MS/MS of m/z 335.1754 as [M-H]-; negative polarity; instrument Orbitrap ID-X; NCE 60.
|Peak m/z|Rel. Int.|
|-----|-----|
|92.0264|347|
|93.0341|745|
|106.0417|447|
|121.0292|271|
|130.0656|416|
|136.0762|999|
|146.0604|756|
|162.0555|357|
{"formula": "C21H24N2O2", "smiles": "CC(C)Oc1cccc(CN(C)C(=O)Cc2c[nH]c3ccccc23)c1"}
